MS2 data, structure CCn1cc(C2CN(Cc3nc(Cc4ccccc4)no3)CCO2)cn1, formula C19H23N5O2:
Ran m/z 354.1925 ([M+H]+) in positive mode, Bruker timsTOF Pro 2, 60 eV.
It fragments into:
strong (>30%): 81.046 [C4H5N2+] 91.055 [C7H7+] 95.061 [C5H7N2+] 109.077 [C6H9N2+] 123.092 [C7H11N2+]
medium (5-30%): 80.050 [C5H6N+] 93.048 98.061 [C5H8NO+] 107.061 [C6H7N2+] 119.061 [C7H7N2+] 120.058 [C6H6N3+] 121.077 [C7H9N2+] 134.072 [C7H8N3+] 148.088 [C8H10N3+] 150.104 [C8H12N3+] 164.083 [C8H10N3O+]
